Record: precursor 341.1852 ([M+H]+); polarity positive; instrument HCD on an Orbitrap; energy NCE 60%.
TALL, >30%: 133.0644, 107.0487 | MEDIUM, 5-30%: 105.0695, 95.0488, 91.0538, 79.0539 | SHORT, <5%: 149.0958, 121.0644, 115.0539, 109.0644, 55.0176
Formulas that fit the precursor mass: C18H26F2N2S (-1.6 ppm), C20H24N2O3 (-2.3 ppm), C11H26FN6O3P (-2.6 ppm), C20H27ClF2 (+2.9 ppm), C12H26ClFN6O2 (-3.1 ppm); 21 CHNOPSFCl formulas within 5 ppm. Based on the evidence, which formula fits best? C20H24N2O3. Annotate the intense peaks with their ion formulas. 133.0644 C9H9O+, 107.0487 C7H7O+, 105.0695 C8H9+, 91.0538 C7H7+, 79.0539 C6H7+. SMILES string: CC(C)Oc1ccccc1CNC(=O)NC1c2ccccc2CC1O.
